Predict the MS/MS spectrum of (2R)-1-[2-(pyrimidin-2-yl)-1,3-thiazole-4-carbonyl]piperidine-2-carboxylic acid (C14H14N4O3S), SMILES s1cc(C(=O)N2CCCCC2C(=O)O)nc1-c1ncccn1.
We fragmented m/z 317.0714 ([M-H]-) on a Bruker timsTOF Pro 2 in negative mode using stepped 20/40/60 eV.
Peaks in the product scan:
161.072 4
168.049 22
193.043 6 C9H9N2OS-
273.081 100 C13H13N4OS-
317.071 36 C14H13N4O3S-
Collision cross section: 181.0
